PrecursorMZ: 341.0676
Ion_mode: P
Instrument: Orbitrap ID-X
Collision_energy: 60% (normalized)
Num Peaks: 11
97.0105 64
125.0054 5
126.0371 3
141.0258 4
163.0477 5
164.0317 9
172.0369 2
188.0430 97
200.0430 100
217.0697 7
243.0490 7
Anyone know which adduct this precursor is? [M+H]+
What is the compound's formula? C14H11F3N4OS
Groups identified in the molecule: amide; pyridine; thiophene; trifluoromethyl
Proposed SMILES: O=C(Cc1ccsc1)NCc1nnc2cc(C(F)(F)F)ccn12
